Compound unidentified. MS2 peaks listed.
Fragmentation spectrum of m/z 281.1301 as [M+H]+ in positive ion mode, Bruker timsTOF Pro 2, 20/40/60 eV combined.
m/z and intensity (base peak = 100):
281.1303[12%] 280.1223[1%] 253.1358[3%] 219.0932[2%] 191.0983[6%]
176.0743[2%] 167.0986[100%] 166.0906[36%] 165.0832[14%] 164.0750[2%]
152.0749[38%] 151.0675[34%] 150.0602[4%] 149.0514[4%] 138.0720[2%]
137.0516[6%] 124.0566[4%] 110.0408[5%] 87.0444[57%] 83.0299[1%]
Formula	C14H17FN2O3
Smiles	C1COCC(C(=O)N2CCN(C)c3ccc(F)cc32)O1
